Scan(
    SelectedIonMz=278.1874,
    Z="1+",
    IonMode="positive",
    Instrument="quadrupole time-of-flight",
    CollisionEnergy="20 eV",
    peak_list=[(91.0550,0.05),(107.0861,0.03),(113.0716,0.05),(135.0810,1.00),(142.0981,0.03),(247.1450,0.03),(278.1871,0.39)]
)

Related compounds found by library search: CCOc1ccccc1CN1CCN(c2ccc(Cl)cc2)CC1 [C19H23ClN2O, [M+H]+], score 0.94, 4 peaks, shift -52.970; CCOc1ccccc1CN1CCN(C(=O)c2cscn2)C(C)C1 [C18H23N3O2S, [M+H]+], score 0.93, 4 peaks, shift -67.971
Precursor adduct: [M+H]+
Neutral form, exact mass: 277.1790
So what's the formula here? C15H23N3O2
What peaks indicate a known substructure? 91.0550 = benzyl/tropylium
Give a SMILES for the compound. CCOc1ccccc1CN(C)CCN1CCNC1=O
